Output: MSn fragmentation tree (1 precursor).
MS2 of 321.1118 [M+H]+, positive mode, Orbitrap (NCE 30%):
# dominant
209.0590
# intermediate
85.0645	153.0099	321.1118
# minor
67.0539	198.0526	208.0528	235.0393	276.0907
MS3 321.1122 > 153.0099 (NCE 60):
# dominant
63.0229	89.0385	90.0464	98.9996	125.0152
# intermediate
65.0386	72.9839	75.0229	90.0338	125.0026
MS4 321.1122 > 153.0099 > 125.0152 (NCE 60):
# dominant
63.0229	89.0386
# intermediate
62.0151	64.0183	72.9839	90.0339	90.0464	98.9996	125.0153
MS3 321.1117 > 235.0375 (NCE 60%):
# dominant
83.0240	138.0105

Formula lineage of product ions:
C15H18ClN4O2+ -(C5H10O)-> C10H8ClN4O+
Which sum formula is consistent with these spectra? C15H17ClN4O2
What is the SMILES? Cn1nc(-c2ccccc2Cl)nc1NC(=O)C1CCOCC1
Putative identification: N-[3-(2-chlorophenyl)-1-methyl-1H-1,2,4-triazol-5-yl]oxane-4-carboxamide
